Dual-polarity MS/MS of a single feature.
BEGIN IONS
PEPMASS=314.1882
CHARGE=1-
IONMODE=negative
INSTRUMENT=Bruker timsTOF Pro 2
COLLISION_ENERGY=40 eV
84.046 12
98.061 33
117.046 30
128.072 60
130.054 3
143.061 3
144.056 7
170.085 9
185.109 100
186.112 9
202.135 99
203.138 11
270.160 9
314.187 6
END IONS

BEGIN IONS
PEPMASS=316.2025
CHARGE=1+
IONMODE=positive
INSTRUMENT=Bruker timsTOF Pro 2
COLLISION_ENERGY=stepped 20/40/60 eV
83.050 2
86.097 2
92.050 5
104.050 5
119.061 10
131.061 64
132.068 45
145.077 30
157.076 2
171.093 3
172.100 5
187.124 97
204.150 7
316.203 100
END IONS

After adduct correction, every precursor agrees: 315.1955 from 314.1882 as [M-H]-; 315.1952 from 316.2025 as [M+H]+.
{"formula": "C18H25N3O2", "fragments": "from the [M-H]- precursor, 202.135 C12H16N3-; 185.109 C12H13N2-; 128.072 C6H10NO2-; 117.046 C7H5N2-; 98.061 C5H8NO-", "smiles": "CC(C)CC(NC(=O)C1COC(C)C1)c1nc2ccccc2[nH]1"}
